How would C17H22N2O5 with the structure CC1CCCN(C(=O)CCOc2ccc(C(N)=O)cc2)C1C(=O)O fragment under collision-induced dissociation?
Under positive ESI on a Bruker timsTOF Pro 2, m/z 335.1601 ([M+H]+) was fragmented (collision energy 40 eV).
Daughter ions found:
77.039 (3, C6H5+), 98.097 (61, C6H12N+), 107.049 (9, C7H7O+), 121.029 (3, C7H5O2+), 142.087 (33, C7H12NO2+), 144.103 (14, C7H14NO2+), 149.060 (11, C9H9O2+), 152.107 (5, C9H14NO+), 170.118 (3, C9H16NO2+), 175.039 (3, C10H7O3+), 198.113 (100, C10H16NO3+)
